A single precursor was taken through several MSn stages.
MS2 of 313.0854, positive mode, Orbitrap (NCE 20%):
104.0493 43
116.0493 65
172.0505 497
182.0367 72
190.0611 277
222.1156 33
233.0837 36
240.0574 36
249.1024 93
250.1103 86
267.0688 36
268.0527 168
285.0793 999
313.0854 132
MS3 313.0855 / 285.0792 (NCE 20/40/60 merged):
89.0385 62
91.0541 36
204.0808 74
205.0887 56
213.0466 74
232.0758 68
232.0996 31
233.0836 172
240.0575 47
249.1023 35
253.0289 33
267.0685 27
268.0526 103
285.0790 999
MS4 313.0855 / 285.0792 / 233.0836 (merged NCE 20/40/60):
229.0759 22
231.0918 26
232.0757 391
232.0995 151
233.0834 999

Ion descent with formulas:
C16H14ClN4O+, minus N2 gives C16H14ClN2O+
By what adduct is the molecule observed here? [M+H]+. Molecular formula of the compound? C16H13ClN4O. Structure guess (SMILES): Cc1ccc(NC(=O)c2n[nH]nc2-c2ccccc2)cc1Cl.
